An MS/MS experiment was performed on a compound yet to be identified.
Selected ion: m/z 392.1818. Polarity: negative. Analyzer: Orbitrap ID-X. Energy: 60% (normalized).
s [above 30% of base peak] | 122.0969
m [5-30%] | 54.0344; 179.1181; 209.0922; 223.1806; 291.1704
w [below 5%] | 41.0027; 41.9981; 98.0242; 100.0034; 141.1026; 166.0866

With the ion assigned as [M-H]-, the free molecule has mass 392.1818 + 1.0073 = 393.1891.
Candidates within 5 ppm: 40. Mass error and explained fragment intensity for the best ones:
C14H28ClN7O4 -0.1 ppm, 100%
C13H28N7O5P +0.3 ppm, 100%
C19H27N3O6 -2.3 ppm, 100%
Result: C19H27N3O6 (-2.3 ppm, RDBE 8). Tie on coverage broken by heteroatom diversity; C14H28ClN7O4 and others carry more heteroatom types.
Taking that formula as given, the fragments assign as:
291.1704 C16H23N2O3-, loss of C3H3NO3
223.1806 C13H23N2O-, loss of C6H3NO5
209.0922 C10H13N2O3-, loss of C9H13NO3
179.1181 C10H15N2O-, loss of C9H11NO5
166.0866 C9H12NO2-, loss of C10H14N2O4
122.0969 C8H12N-, loss of C11H14N2O6
100.0034 C3H2NO3-, loss of C16H24N2O3
98.0242 C4H4NO2-, loss of C15H22N2O4
54.0344 C3H4N-, loss of C16H22N2O6
Which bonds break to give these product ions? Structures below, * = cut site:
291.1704 *C1C(=O)N(C2CCCCC2)C(=O)N(C2CCCCC2)C1=O
223.1806 *N(C(=O)N(*)C1CCCCC1)C1CCCCC1
100.0034 *C(=O)NCC(=O)O
Compound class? Amino acids, peptides, and analogues
Thus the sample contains Daprodustat (C19H27N3O6), drawn as O=C(O)CNC(=O)C1C(=O)N(C2CCCCC2)C(=O)N(C2CCCCC2)C1=O.
